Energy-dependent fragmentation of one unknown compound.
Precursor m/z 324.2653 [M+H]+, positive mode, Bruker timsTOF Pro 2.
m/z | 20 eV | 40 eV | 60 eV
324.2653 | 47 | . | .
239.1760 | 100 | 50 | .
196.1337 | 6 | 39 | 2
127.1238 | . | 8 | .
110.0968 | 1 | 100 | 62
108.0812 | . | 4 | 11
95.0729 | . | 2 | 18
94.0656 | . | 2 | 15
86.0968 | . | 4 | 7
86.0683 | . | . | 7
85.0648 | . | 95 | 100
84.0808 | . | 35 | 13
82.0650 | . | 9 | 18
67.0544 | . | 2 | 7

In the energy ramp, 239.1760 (C13H23N2O2+) starts as the base peak and 85.0648 (C5H9O+) ends as it.
{"fragments": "239.1760 C13H23N2O2+, 196.1337 C11H18NO2+, 110.0968 C7H12N+, 108.0812 C7H10N+, 95.0729 C6H9N+, 94.0656 C6H8N+, 85.0648 C5H9O+, 84.0808 C5H10N+", "formula": "C18H33N3O2", "smiles": "CC1CCOC1C(=O)NCC1(N2CCCCC2)CCN(C)CC1"}
